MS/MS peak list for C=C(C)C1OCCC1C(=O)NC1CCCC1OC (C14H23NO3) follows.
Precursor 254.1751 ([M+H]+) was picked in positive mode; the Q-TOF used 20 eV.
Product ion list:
ABUNDANT (>30%): 95.0860, 113.0967, 152.1077, 222.1497
LESS ABUNDANT (5-30%): 67.0555, 84.0819, 97.0654, 110.0604, 111.0811, 142.0867, 156.1031, 254.1765
